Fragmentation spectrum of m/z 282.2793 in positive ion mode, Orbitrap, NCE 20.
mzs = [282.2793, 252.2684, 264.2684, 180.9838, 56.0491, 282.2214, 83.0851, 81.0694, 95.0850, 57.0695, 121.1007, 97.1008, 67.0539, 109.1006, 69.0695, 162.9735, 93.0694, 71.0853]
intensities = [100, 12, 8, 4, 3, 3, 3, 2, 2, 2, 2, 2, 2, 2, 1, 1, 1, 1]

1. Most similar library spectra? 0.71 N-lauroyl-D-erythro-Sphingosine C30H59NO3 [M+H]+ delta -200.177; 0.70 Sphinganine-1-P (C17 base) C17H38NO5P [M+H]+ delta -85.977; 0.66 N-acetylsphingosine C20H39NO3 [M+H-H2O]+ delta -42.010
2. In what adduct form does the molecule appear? [M+H-H2O]+
3. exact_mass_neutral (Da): 299.2824
4. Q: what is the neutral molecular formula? C18H37NO2
5. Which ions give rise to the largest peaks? 264.2684 C18H34N+, 252.2684 C17H34N+
6. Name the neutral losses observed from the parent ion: H2O (water) to 264.2684; CH2O (formaldehyde) to 252.2684
7. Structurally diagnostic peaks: 264.2684 = d18:1 sphingoid base; 57.0695 = butyl cation
8. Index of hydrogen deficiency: 1
9. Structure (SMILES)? CCCCCCCCCCCCCC=CC(O)C(N)CO
10. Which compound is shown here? sphingosine
11. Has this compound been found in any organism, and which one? Homo sapiens
